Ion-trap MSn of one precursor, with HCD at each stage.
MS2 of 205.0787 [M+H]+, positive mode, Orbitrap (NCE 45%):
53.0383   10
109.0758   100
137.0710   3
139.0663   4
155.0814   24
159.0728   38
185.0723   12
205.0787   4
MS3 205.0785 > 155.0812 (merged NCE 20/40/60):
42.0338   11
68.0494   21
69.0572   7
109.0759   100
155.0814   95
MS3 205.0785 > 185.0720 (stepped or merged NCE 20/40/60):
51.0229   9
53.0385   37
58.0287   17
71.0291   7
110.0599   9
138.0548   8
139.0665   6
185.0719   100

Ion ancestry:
C8H11F2N2O2+ -(CF2)-> C7H11N2O2+
C8H11F2N2O2+ -(FH)-> C8H10FN2O2+
formula: C8H10F2N2O2
smiles: Cc1nn(C(F)F)c(C)c1CC(=O)O
